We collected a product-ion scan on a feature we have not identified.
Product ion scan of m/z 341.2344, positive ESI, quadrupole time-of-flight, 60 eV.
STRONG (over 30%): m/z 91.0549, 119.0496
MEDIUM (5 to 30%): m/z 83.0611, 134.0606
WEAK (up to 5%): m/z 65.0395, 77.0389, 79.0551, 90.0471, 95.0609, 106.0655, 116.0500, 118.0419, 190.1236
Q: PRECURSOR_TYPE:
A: [M+H]+
Q: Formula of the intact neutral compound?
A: C20H28N4O
Q: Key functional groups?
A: amide; tertiary amine; benzene ring; pyrrolidine; pyrazole
Q: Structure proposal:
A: CC(C)CNC(=O)c1cccc(CN2CCCC2c2ccnn2C)c1
